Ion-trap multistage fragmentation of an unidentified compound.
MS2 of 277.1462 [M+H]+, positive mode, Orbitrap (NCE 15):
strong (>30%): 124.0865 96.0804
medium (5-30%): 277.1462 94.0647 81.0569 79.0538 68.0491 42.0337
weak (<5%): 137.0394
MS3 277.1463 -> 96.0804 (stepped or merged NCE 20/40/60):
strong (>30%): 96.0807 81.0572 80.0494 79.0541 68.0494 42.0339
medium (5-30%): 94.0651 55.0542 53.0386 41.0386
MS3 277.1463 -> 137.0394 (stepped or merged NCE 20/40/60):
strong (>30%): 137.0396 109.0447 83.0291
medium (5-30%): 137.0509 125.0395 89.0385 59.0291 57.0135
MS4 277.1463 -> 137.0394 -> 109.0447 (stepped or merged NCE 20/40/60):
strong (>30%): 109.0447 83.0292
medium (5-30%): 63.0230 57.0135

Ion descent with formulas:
C14H18FN4O+ -(C6H12N4)-> C8H6FO+ -(CO)-> C7H6F+
Question: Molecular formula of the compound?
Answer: C14H17FN4O
Question: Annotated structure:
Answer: Cc1ccc(F)cc1C(=O)NC(C)(C)c1cn(C)nn1
